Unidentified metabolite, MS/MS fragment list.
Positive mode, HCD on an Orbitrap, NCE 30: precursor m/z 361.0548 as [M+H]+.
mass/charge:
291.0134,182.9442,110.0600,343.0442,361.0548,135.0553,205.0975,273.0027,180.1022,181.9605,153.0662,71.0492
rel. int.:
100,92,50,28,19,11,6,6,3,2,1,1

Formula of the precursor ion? C17H18BrN2O2+
Formula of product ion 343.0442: C17H16BrN2O+
Identify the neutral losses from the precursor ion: H2O (water) to 343.0442
Identify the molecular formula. C17H17BrN2O2
Determine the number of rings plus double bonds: 10
Q: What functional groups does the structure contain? amide; benzene ring; aryl bromide
Q: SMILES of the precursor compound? CCCC(=O)Nc1cccc(NC(=O)c2ccccc2Br)c1
